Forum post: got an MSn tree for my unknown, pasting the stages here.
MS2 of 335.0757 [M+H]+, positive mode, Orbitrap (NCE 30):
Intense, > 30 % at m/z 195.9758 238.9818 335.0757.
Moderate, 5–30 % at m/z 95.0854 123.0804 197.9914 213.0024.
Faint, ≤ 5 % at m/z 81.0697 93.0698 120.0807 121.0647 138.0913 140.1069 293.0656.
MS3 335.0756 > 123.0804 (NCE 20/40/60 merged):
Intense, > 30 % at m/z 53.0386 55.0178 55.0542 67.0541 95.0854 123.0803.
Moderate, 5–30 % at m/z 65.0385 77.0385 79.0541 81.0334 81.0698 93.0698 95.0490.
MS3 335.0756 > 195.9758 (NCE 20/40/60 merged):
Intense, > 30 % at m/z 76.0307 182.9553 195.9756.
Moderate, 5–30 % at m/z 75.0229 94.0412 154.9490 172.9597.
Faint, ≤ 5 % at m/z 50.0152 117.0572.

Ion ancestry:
C16H20BrN2O+ -(C8H9BrN2)-> C8H11O+
C16H20BrN2O+ -(C8H13NO)-> C8H7BrN+
Formula	C16H19BrN2O
Smiles	CC(=NNC(=O)C1C2CCCCC21)c1ccc(Br)cc1
Name	N'-[(1E)-1-(4-bromophenyl)ethylidene]bicyclo[4.1.0]heptane-7-carbohydrazide
